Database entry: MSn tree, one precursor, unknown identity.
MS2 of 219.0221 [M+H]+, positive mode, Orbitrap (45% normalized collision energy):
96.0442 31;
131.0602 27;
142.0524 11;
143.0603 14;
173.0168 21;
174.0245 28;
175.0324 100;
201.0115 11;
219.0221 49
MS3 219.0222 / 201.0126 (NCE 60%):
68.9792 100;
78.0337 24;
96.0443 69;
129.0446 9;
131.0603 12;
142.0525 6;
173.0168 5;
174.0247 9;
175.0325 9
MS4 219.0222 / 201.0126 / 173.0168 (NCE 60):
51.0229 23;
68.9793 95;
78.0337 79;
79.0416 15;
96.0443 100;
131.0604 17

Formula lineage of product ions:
C10H7N2O2S+, minus H2O gives C10H5N2OS+, minus CO gives C9H5N2S+
Formula	C10H6N2O2S
Smiles	O=C(O)c1cc2c(nc3ccccn32)s1
